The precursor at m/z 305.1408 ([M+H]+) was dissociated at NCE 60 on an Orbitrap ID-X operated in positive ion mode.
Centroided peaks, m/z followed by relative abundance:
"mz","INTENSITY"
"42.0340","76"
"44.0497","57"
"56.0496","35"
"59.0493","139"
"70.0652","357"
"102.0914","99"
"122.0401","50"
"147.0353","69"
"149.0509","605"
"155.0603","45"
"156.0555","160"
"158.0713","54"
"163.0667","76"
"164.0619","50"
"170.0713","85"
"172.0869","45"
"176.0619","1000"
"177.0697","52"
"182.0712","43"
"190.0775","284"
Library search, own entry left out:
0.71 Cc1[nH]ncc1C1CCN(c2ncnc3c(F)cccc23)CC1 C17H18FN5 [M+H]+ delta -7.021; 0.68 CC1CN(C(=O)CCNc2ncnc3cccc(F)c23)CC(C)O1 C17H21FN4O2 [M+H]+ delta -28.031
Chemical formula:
C15H17FN4O2
What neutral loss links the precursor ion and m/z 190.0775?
C5H9NO2
Which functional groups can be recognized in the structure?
lactam, methoxy, benzene ring, piperazine, pyrimidine, aryl fluoride
Translate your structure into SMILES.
COCCN1CCN(c2ncnc3cccc(F)c23)CC1=O
